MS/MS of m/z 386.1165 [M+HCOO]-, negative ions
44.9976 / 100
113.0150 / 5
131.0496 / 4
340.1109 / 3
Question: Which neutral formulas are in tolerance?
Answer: C20H20ClNO2 (+0.1 ppm), C13H19F4N3OS (-0.6 ppm), C16H18F3N3S (+2.8 ppm), C14H15N9S (+3.5 ppm); 33 CHNOPSFCl formulas within 5 ppm
Question: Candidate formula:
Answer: C20H20ClNO2
Question: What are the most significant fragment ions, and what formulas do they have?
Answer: 340.1109 C20H19ClNO2-; 131.0496 C9H7O-
Question: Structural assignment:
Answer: CC(Cc1cc2ccccc2o1)NC(=O)CCc1cccc(Cl)c1
Question: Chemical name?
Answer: N-[1-(1-benzofuran-2-yl)propan-2-yl]-3-(3-chlorophenyl)propanamide
Question: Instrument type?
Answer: Orbitrap ID-X
Question: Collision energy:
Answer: merged NCE 15/20/60
